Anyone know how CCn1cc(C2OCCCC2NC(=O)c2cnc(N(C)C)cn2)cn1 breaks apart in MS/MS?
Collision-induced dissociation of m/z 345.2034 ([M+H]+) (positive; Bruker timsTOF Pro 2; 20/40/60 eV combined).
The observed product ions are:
179.1189 [100](C10H15N2O+) 150.0678 [29](C7H8N3O+) 95.0611 [18](C5H7N2+) 109.0769 [18](C6H9N2+) 151.0850 [11](C8H11N2O+) 167.0936 [7](C7H11N4O+) 123.0924 [5](C7H11N2+) 80.0382 [5](C4H4N2+) 81.0453 [5](C4H5N2+) 122.0725 [4](C6H8N3+)
